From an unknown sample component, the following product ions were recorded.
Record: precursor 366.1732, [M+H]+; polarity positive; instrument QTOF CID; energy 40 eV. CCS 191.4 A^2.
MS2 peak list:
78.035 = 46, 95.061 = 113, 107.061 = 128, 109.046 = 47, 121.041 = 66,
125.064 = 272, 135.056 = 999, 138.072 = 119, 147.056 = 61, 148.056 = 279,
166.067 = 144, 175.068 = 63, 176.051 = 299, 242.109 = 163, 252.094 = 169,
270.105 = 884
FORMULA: C20H20FN5O
GROUPS: amide; benzene ring; pyridine; aryl fluoride
SMILES: Cc1cc(F)ccc1-n1cc(C(=O)N(c2ccccn2)C2CCCC2)nn1
